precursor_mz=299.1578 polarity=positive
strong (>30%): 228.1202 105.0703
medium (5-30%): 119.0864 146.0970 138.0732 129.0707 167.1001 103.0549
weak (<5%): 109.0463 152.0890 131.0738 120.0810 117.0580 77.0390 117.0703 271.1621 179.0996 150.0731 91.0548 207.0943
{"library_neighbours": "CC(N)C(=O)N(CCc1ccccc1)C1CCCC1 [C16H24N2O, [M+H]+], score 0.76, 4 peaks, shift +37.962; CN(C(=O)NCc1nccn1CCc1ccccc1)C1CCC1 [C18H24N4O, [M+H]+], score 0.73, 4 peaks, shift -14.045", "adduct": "[M+H]+", "neutral_mass": "298.1493", "candidate_formulas": "C12H21F3N2O3 (+0.3 ppm), C15H20F2N2O2 (+4.2 ppm), C10H18F4N6 (-8.0 ppm); 27 CHNOPSFCl formulas within 10 ppm", "formula": "C15H20F2N2O2", "fragments": "228.1202 C12H16F2NO+, 146.0970 C7H13FNO+, 105.0703 C8H9+", "diagnostic_ions": "77.0390 = phenyl", "smiles": "Cc1ccccc1C1C(=O)NCCN1CCOCC(F)F", "instrument": "Bruker timsTOF Pro 2", "collision_energy": "40 eV", "ccs": "163.2"}
